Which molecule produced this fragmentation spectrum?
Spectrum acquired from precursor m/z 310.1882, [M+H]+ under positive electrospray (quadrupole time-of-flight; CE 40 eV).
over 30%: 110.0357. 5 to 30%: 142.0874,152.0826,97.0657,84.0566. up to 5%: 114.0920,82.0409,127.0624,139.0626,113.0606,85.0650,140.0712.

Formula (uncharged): C14H23N5O3
Which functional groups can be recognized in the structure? amide, urea, pyrazole
Structure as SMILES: CC(C)n1nccc1NC(=O)NCC1(C(N)=O)CCOCC1
Exam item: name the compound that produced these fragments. 4-[({[1-(propan-2-yl)-1H-pyrazol-5-yl]carbamoyl}amino)methyl]oxane-4-carboxamide
